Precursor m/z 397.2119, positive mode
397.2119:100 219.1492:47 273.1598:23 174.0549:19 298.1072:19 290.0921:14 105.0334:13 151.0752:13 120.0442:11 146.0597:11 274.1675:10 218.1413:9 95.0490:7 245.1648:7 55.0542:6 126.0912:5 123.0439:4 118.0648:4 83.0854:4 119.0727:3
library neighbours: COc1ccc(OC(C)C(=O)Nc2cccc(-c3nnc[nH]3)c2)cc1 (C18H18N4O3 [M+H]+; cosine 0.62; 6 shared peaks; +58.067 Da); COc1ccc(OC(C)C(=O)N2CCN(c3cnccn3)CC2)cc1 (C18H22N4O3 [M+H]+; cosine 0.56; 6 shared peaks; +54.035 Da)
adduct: [M+H]+
neutral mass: 396.2049
formula: C23H28N2O4
precursor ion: C23H29N2O4+
diagnostic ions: 105.0334 = benzoyl
groups: amide, methoxy, benzene ring, piperidine
smiles: C(C)(Oc1ccccc1OC)C(=O)Nc1cccc(C(=O)N2CCC(C)CC2)c1
instrument: Orbitrap ID-X
collision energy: merged NCE 20/30/45/60
